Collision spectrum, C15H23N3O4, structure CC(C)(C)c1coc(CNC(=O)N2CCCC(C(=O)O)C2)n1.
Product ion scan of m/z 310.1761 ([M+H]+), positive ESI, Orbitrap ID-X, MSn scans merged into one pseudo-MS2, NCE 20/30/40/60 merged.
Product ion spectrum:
S [over 30%]:
54.0338 [C3H4N+]; 57.0698 [C4H9+]; 84.0806 [C5H10N+]; 110.0963 [C7H12N+]; 112.0756 [C6H10NO+]; 130.0862 [C6H12NO2+]; 138.0913 [C8H12NO+]; 181.0972 [C9H13N2O2+]
